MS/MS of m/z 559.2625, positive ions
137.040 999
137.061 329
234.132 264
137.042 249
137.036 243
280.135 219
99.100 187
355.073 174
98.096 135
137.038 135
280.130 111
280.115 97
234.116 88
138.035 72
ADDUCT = [2M+H]+
FORMULA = C15H18FNO3
FRAGMENTS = 138.035 C7H5FNO+, 137.040 C8H6FO+, 98.096 C6H12N+
SMILES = Cc1cc(F)ccc1C(=O)N1CCCC(C)C1C(=O)O
INSTRUMENT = Bruker timsTOF Pro 2
COLLISION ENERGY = 40 eV
CCS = 225.2
